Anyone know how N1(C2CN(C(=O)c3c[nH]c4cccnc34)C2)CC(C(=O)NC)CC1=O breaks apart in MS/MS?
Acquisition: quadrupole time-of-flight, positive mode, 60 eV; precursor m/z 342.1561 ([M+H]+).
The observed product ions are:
abundant, over 30%: [117.0452; 145.0403]
less abundant, 5 to 30%: [90.0343; 122.0609; 126.0556; 140.0712]
low abundance, up to 5%: [94.0654; 96.0814; 98.0604; 114.0550; 140.1069; 142.1234; 144.0560]
